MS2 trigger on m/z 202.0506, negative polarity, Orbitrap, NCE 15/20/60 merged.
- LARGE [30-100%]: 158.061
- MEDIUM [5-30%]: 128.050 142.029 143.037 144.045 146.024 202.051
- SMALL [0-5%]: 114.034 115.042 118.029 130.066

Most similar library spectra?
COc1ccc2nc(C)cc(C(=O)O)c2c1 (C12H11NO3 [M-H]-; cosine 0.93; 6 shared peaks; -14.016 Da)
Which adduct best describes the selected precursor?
[M-H]-
Molecular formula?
C11H9NO3
Which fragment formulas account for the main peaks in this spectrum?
158.061 C10H8NO-; 144.045 C9H6NO-; 143.037 C9H5NO-; 142.029 C9H4NO-; 128.050 C9H6N-
Title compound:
Quininic acid
Connectivity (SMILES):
COc1ccc2nccc(C(=O)O)c2c1
Anyone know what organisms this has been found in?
Abutilon theophrasti
